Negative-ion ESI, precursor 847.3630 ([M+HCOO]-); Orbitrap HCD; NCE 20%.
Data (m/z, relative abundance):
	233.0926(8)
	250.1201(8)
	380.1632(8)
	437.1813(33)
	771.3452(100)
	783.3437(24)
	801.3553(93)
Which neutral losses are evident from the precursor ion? CH2O2 (formic acid from the adduct) to 801.3553. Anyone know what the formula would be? C40H50N8O10. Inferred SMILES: CC(NC(=O)C(N)Cc1ccc(O)cc1)C(=O)NC(Cc1ccccc1)C(=O)NCC(=O)NC(Cc1ccc(O)cc1)C(=O)N1CCCC1C(=O)NC(CO)C(N)=O. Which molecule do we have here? Dermorphin. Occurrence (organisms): Agalychnis callidryas.
